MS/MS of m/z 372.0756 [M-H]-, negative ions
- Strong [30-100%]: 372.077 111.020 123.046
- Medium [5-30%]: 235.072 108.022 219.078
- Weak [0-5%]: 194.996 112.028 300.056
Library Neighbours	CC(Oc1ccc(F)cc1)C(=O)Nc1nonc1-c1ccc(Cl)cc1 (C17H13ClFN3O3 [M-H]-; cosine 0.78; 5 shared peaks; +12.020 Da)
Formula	C18H16ClN3O4
Fragments	123.046 C7H7O2-
Smiles	COc1ccccc1OC(C)C(=O)Nc1nonc1-c1ccc(Cl)cc1
Name	N-[4-(4-chlorophenyl)-1,2,5-oxadiazol-3-yl]-2-(2-methoxyphenoxy)propanamide
Instrument	Bruker timsTOF Pro 2
Collision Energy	20 eV
Ccs	180.9
